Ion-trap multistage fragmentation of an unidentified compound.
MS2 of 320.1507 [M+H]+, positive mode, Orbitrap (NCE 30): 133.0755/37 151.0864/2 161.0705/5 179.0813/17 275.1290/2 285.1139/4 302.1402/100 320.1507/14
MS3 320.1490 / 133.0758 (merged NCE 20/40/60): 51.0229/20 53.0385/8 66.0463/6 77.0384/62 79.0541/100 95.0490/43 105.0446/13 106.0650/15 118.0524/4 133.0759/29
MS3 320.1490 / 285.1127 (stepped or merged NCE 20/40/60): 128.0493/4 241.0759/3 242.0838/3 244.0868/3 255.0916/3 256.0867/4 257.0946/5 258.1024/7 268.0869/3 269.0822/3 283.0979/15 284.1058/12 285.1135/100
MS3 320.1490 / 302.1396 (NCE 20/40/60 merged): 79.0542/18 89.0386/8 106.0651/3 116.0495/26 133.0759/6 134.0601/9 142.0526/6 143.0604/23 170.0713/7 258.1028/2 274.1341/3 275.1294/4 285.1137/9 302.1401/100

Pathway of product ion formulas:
C18H18N5O+, minus C10H9N3O gives C8H9N2+
C18H18N5O+, minus H5NO gives C18H13N4+
C18H18N5O+, minus H2O gives C18H16N5+
1. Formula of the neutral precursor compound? C18H17N5O
2. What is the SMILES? O=C(Nc1cccc(-c2ccn[nH]2)c1)c1ncnc2c1CCCC2
